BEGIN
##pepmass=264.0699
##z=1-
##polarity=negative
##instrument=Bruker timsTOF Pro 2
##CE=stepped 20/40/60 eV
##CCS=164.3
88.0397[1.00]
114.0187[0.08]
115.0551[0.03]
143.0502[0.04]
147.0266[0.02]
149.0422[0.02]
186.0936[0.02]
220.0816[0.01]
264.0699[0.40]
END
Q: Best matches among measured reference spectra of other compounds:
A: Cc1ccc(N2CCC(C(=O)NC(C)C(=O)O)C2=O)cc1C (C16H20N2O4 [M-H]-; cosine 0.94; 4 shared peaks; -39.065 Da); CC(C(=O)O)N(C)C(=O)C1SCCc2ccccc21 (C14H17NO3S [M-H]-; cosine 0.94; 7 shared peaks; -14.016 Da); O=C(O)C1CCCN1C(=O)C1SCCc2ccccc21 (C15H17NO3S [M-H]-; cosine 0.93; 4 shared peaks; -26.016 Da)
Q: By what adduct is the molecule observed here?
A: [M-H]-
Q: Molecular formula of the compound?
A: C13H15NO3S
Q: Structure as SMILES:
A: CC(NC(=O)C1SCCc2ccccc21)C(=O)O
